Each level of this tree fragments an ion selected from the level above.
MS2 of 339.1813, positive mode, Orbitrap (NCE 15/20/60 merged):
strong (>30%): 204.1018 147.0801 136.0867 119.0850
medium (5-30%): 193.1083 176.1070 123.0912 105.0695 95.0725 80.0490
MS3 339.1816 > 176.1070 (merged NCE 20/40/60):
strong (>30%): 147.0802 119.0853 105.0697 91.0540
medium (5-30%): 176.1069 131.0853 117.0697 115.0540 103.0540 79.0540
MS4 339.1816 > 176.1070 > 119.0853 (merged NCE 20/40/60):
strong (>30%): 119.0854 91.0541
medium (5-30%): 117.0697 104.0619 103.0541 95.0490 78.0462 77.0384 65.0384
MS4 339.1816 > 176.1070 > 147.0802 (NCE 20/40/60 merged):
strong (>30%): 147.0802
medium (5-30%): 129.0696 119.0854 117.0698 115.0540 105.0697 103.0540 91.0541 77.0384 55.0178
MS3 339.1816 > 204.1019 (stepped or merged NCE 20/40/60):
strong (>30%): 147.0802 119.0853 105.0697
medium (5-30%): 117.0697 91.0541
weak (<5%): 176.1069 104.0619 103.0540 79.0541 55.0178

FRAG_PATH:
C19H23N4O2+ -(C8H9N3O)-> C11H14NO+ -(C2H3NO)-> C9H11+
C19H23N4O2+ -(C8H9N3O)-> C11H14NO+ -(CH3N)-> C10H11O+
Question: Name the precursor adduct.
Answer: [M+H]+
Question: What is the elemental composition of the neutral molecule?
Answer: C19H22N4O2
Question: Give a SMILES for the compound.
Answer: n1oc(CNC(=O)CCc2cccc(C)c2)nc1-c1cccn1CC
